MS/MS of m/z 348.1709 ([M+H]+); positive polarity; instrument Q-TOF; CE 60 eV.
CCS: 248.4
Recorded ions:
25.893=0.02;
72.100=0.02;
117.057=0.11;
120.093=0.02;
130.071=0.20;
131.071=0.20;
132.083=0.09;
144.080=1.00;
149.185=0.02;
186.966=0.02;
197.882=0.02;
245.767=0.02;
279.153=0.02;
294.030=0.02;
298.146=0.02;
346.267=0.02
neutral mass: 347.1634
candidate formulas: C21H21N3O2 (+0.7 ppm), C14H21N9S (-1.3 ppm), C16H24F3N3S (-2.0 ppm); 52 CHNOPSFCl formulas within 10 ppm
formula: C21H21N3O2
groups: amide, benzene ring, indole
smiles: Cc1cccc2c(CC(=O)N3Cc4ccccc4CC3C(N)=O)c[nH]c12
